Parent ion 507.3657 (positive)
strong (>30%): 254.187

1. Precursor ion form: [2M+H]+
2. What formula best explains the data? C13H23N3O2
3. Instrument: Bruker timsTOF Pro 2
4. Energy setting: 20 eV
5. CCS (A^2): 225.8
